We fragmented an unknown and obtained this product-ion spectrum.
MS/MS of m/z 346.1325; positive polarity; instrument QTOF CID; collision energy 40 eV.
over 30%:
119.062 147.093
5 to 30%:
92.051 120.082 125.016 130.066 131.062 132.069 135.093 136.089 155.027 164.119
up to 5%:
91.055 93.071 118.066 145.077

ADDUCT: [M+H]+
PRECURSOR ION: C18H21ClN3O2+
FORMULA: C18H20ClN3O2
RDBE: 10
SMILES: COc1ccc(Cl)cc1CC(=O)N1CCc2nc[nH]c2C12CCC2
